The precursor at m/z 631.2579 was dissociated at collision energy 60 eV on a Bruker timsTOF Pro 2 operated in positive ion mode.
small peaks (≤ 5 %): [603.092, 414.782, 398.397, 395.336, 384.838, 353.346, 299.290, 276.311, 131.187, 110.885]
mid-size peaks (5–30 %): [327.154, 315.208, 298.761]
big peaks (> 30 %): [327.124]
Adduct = [2M+Na]+
Formula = C15H17FN4O2
